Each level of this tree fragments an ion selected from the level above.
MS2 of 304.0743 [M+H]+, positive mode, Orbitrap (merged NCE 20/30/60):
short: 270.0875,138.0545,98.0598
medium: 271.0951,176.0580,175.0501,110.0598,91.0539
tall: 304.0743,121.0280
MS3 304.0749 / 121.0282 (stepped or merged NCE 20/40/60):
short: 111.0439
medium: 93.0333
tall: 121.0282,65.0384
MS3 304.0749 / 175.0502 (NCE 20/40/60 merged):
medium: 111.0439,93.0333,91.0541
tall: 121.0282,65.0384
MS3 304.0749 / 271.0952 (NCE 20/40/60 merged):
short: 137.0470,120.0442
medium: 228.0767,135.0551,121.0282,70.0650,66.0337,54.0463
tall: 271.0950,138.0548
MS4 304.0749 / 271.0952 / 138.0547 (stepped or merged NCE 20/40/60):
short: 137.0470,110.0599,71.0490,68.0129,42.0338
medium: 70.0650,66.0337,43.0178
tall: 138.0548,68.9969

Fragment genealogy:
C14H14N3O3S+, minus C7H9N3OS gives C7H5O2+
C14H14N3O3S+, minus C5H7NOS gives C9H7N2O2+
C14H14N3O3S+, minus HS gives C14H13N3O3+, minus C7H5N2O gives C7H8NO2+
formula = C14H13N3O3S
name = 2-{[(4,5-dimethyl-1,3-oxazol-2-yl)sulfanyl]methyl}-1,3,4-benzoxadiazepin-5-ol
smiles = Cc1nc(SCC2=NNC(=O)c3ccccc3O2)oc1C
